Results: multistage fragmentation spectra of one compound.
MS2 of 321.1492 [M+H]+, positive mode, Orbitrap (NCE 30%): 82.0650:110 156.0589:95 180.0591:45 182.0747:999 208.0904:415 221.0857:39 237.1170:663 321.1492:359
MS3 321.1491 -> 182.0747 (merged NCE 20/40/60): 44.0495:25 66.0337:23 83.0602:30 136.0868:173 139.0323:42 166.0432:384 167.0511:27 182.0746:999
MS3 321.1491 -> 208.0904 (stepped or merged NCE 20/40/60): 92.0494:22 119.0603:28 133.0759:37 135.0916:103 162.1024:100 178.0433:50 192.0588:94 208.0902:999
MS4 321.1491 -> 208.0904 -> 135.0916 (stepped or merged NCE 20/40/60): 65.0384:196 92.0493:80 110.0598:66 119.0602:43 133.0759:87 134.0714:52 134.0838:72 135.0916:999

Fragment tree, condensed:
C14H21N6OS+ -(C6H9N3O)-> C8H12N3S+
C14H21N6OS+ -(C4H7N3O)-> C10H14N3S+
FORMULA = C14H20N6OS
SMILES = c1(CN2CCN(c3nc(SC)ncc3C)CC2)noc(C)n1
